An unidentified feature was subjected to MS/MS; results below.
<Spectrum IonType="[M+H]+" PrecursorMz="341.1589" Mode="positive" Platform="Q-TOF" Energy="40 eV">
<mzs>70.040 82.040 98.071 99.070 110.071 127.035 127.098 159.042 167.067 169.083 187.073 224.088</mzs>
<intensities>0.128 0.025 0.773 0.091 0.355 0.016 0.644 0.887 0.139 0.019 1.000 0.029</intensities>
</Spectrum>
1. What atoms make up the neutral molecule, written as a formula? C16H19F3N4O
2. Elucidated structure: C(C)(C)(C(=O)NCc1nncn1CC)c1cccc(C(F)(F)F)c1
